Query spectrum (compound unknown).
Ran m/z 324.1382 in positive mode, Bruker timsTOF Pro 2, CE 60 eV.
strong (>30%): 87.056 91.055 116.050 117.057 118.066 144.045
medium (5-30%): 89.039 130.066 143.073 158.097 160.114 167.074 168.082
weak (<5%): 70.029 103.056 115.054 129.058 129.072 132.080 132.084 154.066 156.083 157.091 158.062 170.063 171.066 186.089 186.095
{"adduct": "[M+H]+", "formula": "C15H21N3O3S", "smiles": "C(CNS(C)(=O)=O)NC(=O)c1cc2ccccc2n1CCC"}
